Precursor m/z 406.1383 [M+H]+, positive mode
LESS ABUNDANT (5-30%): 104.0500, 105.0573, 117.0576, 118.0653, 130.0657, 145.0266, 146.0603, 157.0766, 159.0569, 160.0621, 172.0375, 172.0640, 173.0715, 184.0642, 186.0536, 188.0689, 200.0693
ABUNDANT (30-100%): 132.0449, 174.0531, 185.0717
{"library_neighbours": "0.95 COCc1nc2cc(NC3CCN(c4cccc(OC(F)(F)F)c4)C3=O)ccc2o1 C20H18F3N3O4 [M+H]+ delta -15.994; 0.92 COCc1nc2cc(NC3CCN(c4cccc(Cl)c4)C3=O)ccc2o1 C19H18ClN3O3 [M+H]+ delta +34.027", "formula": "C20H18F3N3O3", "fragments": "174.0531 C8H7F3N+; 172.0375 C8H5F3N+; 160.0621 C9H8N2O+; 132.0449 C8H6NO+; 104.0500 C7H6N+", "smiles": "COCc1nc2cc(NC3CCN(c4ccc(C(F)(F)F)cc4)C3=O)ccc2o1", "instrument": "Bruker timsTOF Pro 2", "collision_energy": "60 eV", "ccs": "202.8"}
